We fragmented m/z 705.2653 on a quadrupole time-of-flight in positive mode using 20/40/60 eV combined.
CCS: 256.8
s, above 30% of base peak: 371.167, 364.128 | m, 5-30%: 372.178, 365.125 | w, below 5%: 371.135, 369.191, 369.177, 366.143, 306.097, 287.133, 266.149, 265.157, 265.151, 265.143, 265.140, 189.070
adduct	[2M+Na]+
formula	C18H19N3O4
rdbe	11
smiles	COc1ccc(N2CC(C(=O)Nc3ccncc3)CC2=O)c(OC)c1
